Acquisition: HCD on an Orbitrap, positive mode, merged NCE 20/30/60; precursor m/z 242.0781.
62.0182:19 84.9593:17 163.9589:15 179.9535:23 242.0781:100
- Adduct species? [M+Na]+
- Candidate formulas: C6H14N5O2P (+1.7 ppm), C10H15F2NS (-2.0 ppm), C12H13NO3 (-3.0 ppm); 5 CHNOPSFCl formulas within 5 ppm
- What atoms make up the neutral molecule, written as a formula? C12H13NO3
